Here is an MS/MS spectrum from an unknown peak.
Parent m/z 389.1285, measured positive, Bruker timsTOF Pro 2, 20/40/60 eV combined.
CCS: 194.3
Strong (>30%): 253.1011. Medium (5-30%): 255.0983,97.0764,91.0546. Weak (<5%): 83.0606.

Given [M+H]+, one obtains M = 389.1285 - 1.0073 = 388.1212 Da.
151 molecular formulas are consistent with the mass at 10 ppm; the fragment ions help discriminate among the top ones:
C17H18FN6O2P -0.2 ppm, 100%
C13H23F2N2O7P +0.3 ppm, 100%
C16H14F2N8O2 +1.1 ppm, 100%
C12H19F3N4O7 +1.6 ppm, 100%
C18H20N4O4S +1.8 ppm, 100%
Although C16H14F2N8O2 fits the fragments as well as C18H20N4O4S does, the formula is C18H20N4O4S (+1.8 ppm, RDBE 11).
Peak-by-peak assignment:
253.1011 C12H17N2O2S+, loss of C6H4N2O2
97.0764 C5H9N2+, loss of C13H12N2O4S
91.0546 C7H7+, loss of C11H14N4O4S
Fragmentation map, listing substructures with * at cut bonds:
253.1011 *CN1CCN(S(=O)(=O)c2ccc(C)cc2)CC1
97.0764 *CN1CCN(*)CC1
91.0546 *c1ccc(C)cc1
Answer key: 1-{[3-(furan-2-yl)-1,2,4-oxadiazol-5-yl]methyl}-4-(4-methylbenzenesulfonyl)piperazine (C18H20N4O4S); SMILES Cc1ccc(S(=O)(=O)N2CCN(Cc3nc(-c4ccco4)no3)CC2)cc1
